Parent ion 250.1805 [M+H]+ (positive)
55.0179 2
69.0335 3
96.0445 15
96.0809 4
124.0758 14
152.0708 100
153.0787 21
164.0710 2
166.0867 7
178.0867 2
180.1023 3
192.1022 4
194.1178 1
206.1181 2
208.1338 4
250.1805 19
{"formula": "C15H23NO2", "neutral_losses": "C3H6 (propene) to 208.1338", "class": "Methylpyridines", "smiles": "CCCCc1c(CC=C(C)C)[nH]c(O)c(C)c1=O", "instrument": "Orbitrap ID-X", "collision_energy": "45% (normalized)"}
